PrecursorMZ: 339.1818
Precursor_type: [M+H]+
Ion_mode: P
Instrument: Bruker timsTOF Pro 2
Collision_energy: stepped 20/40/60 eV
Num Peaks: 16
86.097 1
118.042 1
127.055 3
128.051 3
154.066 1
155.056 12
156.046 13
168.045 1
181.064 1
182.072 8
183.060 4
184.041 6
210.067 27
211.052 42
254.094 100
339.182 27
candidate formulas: C11H24ClFN8O (-0.1 ppm), C19H22N4O2 (+0.7 ppm), C16H23FN4O3 (-2.6 ppm), C12H19FN10O (+5.3 ppm), C16H26N4O2S (-9.2 ppm); 38 CHNOPSFCl formulas within 10 ppm
formula: C19H22N4O2
smiles: c1ccc2cc(-c3n[nH]cc3C(=O)NCCN(CC)C3CC3)oc2c1
name: 3-(1-benzofuran-2-yl)-N-{2-[cyclopropyl(ethyl)amino]ethyl}-1H-pyrazole-4-carboxamide
